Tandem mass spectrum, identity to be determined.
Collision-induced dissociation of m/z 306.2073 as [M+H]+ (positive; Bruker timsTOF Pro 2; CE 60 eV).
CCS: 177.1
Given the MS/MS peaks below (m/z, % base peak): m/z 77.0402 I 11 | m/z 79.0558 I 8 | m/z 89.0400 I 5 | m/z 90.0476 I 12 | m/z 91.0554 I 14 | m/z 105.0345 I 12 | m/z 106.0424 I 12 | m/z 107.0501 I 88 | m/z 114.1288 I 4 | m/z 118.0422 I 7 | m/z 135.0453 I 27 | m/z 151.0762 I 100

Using [M+H]+, the arithmetic 306.2073 - 1.0073 gives 305.2000 Da for M.
10 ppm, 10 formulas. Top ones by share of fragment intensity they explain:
C18H27NO3 +3.0 ppm, 59%
C13H28ClN5O +5.8 ppm, 35%
C11H24FN7O2 +8.1 ppm, 47%
Formula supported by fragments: C18H27NO3, +3.0 ppm, RDBE 6.
Reading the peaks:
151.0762 C9H11O2+, loss of C9H17NO
135.0453 C8H7O2+, loss of C10H21NO
107.0501 C7H7O+, loss of C11H21NO2; hydroxybenzyl
106.0424 C7H6O+, loss of C11H22NO2
105.0345 C7H5O+, loss of C11H23NO2
91.0554 C7H7+, loss of C11H21NO3; benzyl/tropylium
90.0476 C7H6+, loss of C11H22NO3
Matched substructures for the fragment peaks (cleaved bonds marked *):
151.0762 *Cc1ccc(OC)c(OC)c1
135.0453 *c1ccc(OC)c(OC)c1
On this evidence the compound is 1-(azocan-1-yl)-3-(3,4-dimethoxyphenyl)propan-1-one (C18H27NO3), SMILES c1(OC)cc(CCC(=O)N2CCCCCCC2)ccc1OC.
Some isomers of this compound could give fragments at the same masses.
